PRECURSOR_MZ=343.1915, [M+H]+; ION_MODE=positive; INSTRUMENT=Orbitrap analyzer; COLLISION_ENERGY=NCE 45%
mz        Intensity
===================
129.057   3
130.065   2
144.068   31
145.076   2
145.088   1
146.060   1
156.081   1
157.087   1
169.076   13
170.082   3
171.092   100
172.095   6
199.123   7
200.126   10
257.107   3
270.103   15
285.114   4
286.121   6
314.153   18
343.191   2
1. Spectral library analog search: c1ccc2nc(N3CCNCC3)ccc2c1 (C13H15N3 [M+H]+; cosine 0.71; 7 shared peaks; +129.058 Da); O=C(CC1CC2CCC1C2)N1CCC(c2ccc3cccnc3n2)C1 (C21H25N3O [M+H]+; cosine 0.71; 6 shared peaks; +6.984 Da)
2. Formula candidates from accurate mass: C22H22N4 (-0.7 ppm), C14H26N6O2S (+1.3 ppm), C12H28FN4O4P (+2.9 ppm), C12H31N4O3PS (-3.6 ppm), C19H28F2OS (+3.9 ppm); 22 CHNOPSFCl formulas within 5 ppm
3. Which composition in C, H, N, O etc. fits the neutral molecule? C22H22N4
4. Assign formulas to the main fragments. 314.153 C20H18N4+, 286.121 C18H14N4+, 285.114 C18H13N4+, 270.103 C18H12N3+, 171.092 C11H11N2+, 169.076 C11H9N2+, 144.068 C9H8N2+
5. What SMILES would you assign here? N(N=c1ccc2ccccc2n1CC)=c1ccc2ccccc2n1CC
